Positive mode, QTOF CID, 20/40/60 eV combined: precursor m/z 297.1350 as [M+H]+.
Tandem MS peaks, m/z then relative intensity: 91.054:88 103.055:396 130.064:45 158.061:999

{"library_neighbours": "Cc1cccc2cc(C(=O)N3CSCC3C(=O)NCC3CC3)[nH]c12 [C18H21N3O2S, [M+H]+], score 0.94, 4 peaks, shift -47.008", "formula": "C16H16N4O2", "smiles": "C(NC(=O)c1cc2ccc(C)cc2[nH]1)c1nnc(C2CC2)o1"}
